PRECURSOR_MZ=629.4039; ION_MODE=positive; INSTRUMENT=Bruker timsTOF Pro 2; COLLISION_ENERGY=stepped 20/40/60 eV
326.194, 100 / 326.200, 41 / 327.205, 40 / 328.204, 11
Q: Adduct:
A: [2M+Na]+
Q: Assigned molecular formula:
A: C16H25N5O
Q: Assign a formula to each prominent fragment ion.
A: 326.194 C16H25N5NaO+
